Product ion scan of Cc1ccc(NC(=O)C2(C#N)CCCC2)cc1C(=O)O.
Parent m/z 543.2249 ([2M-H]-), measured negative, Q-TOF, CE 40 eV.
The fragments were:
106.0675;0.023
132.0444;0.123
176.0352;1.000
227.1192;0.506
271.1089;0.752
CCS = 236.4
